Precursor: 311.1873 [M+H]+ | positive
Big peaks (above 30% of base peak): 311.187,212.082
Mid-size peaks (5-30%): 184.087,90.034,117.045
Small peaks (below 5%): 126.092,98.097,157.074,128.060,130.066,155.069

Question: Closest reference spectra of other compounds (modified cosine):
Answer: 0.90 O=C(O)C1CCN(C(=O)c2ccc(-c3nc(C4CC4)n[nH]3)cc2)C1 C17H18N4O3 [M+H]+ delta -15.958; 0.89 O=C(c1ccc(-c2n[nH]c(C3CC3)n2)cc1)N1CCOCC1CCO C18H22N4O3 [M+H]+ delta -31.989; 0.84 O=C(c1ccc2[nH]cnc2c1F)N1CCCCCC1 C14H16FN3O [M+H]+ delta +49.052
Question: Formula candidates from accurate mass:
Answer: C18H22N4O (+2.1 ppm), C16H27N2O2P (-3.2 ppm), C8H20F2N10O (+3.4 ppm), C11H19FN10 (+7.1 ppm), C14H28ClFN2O2 (-7.4 ppm); 24 CHNOPSFCl formulas within 10 ppm
Question: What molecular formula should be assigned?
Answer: C18H22N4O
Question: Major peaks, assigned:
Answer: 212.082 C12H10N3O+, 184.087 C11H10N3+, 126.092 C7H12NO+, 90.034 C6H4N+
Question: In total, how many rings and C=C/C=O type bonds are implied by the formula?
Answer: 10
Question: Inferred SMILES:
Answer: O=C(c1ccc(-c2nc(C3CC3)n[nH]2)cc1)N1CCCCCC1
Question: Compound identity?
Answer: 1-[4-(3-cyclopropyl-1H-1,2,4-triazol-5-yl)benzoyl]azepane
Question: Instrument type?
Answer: Bruker timsTOF Pro 2
Question: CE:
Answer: stepped 20/40/60 eV
Question: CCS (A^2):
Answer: 182.6
